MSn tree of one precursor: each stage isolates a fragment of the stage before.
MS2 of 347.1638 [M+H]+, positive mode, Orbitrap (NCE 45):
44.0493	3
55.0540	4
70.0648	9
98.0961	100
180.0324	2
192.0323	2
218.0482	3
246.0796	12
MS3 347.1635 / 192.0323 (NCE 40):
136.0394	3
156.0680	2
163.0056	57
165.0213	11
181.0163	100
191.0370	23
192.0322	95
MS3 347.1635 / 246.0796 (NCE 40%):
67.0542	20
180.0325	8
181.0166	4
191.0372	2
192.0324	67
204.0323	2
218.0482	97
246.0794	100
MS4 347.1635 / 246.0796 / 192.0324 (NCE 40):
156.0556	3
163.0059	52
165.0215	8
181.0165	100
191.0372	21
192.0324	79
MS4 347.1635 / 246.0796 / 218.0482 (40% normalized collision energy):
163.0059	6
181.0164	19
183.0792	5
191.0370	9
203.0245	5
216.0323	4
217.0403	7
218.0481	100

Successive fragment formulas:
C18H24ClN4O+, minus C9H17NO gives C9H7ClN3+
C18H24ClN4O+, minus C5H11NO gives C13H13ClN3+, minus C4H6 gives C9H7ClN3+
C18H24ClN4O+, minus C5H11NO gives C13H13ClN3+, minus C2H4 gives C11H9ClN3+
Formula	C18H23ClN4O
Smiles	Clc1cnc2nc(NC3CCN(CC4CCOC4)CC3)ccc2c1
